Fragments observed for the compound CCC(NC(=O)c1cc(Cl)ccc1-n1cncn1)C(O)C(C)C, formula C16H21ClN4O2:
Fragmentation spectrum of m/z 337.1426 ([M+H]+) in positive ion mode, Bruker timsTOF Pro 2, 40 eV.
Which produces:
97.1018:2
123.9951:12
151.9904:4
179.0014:6
206.0122:100
Collision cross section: 180.9
